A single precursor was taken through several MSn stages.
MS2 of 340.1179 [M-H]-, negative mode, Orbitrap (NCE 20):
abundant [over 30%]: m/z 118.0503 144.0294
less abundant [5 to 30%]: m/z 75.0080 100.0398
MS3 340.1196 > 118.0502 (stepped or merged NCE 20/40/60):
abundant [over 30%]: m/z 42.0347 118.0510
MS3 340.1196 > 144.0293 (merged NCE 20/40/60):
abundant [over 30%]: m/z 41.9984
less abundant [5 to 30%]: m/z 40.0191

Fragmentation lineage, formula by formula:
C19H18NO5- -(C15H10O2)-> C4H8NO3-
C19H18NO5- -(C14H12O)-> C5H6NO4-
{"formula": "C19H19NO5", "class": "Fluorenes", "smiles": "O(C)CC(NC(=O)OCC1c2ccccc2-c2ccccc21)C(=O)O", "name": "Fmoc-O-methyl-D-Ser"}
